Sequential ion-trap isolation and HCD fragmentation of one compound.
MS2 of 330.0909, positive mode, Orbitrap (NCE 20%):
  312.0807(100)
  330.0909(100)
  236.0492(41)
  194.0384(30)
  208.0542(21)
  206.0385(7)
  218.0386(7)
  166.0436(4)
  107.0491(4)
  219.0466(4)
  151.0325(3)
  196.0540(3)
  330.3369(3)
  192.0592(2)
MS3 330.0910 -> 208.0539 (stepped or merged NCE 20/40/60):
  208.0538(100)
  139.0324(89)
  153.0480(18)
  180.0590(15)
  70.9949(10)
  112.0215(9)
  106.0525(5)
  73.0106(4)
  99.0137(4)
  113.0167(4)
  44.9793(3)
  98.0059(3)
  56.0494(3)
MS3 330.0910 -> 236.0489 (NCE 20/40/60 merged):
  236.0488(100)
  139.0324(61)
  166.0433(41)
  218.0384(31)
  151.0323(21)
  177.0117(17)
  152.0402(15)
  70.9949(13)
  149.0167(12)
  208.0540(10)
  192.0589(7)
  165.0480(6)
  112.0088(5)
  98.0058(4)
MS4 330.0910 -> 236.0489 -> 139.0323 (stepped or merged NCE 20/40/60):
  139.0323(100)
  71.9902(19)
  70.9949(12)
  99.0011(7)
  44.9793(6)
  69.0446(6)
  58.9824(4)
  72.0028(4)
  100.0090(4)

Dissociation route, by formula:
C16H16N3O3S+ -(C7H6O2)-> C9H10N3OS+
C16H16N3O3S+ -(C6H6O)-> C10H10N3O2S+ -(C4H3NO2)-> C6H7N2S+
Name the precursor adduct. [M+H]+. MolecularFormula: C16H15N3O3S. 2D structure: Cc1nc2scc(C)n2c(=O)c1NC(=O)COc1ccccc1.
